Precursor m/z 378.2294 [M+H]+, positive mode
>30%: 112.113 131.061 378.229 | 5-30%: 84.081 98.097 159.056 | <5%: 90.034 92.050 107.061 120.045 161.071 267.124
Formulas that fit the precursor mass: C22H27N5O (+1.5 ppm), C14H31N7O3S (+3.2 ppm), C19H33F2NO2S (+5.6 ppm), C16H31F4NO4 (+8.5 ppm), C14H28FN7O4 (+9.1 ppm); 32 CHNOPSFCl formulas within 10 ppm. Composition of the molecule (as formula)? C22H27N5O. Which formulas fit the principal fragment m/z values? 159.056 C9H7N2O+; 131.061 C8H7N2+; 112.113 C7H14N+. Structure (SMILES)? CCN1CCCC1CN(Cc1ccncc1)C(=O)c1ccc2cnc(C)n2c1. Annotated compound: N-[(1-ethylpyrrolidin-2-yl)methyl]-3-methyl-N-[(pyridin-4-yl)methyl]imidazo[1,5-a]pyridine-6-carboxamide. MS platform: Bruker timsTOF Pro 2. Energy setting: 20/40/60 eV combined. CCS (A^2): 196.5.
